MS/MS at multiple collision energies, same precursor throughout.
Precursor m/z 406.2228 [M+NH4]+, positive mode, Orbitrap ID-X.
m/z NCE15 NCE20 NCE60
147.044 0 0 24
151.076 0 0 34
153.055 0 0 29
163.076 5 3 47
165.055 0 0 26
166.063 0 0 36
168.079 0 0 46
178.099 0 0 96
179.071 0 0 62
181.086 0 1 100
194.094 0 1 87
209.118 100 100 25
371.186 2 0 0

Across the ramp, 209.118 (C12H17O3+) is the base peak at the low end and 181.086 (C10H13O3+) at the high end.
FORMULA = C22H28O6
CLASS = Cinnamyl alcohols
SMILES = c1(C=CCO)ccc(OC(C)Cc2cc(OC)c(OC)c(OC)c2)c(OC)c1
